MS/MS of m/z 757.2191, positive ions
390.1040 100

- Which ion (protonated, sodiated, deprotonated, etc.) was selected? [2M+Na]+
- What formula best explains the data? C17H16F3N3O3
- Instrument: Bruker timsTOF Pro 2
- Energy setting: 20/40/60 eV combined
- CCS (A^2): 250.6
